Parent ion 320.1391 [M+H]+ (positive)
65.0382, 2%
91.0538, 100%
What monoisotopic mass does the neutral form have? 319.1321. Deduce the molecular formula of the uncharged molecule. C19H17N3O2. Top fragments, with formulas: 91.0538 C7H7+. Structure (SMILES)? O=C(Cc1ccccc1)Nc1cc(OCc2ccccc2)ncn1. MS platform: Orbitrap ID-X. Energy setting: 60% (normalized).
